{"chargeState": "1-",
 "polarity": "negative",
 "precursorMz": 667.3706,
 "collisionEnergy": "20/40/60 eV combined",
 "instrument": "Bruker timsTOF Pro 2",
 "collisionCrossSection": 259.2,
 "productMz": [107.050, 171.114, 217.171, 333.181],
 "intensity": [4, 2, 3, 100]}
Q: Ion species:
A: [2M-H]-
Q: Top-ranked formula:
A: C18H26N2O4
Q: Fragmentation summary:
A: 333.181 C18H25N2O4-; 107.050 C7H7O-
Q: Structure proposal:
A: CCC(C(=O)O)N1CCN(C(=O)C(C)Oc2ccccc2C)CC1
